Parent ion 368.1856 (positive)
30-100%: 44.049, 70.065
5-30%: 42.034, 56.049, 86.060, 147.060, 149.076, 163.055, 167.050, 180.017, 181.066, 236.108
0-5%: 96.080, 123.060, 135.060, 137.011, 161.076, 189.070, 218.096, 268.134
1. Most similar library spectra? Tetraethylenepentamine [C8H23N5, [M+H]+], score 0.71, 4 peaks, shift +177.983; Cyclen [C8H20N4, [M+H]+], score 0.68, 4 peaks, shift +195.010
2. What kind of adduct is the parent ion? [M+H]+
3. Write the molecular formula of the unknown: C19H26FNO5
4. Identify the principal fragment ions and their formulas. 236.108 C13H15FNO2+; 181.066 C10H10FO2+; 167.050 C9H8FO2+; 149.076 C10H10F+; 86.060 C4H8NO+; 70.065 C4H8N+; 56.049 C3H6N+; 44.049 C2H6N+
5. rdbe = 7
6. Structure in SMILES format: CC(C)(C)OC(=O)N1CCC(c2ccc(F)c(C(=O)OC)c2)C(CO)C1
7. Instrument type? Orbitrap ID-X
8. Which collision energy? NCE 60
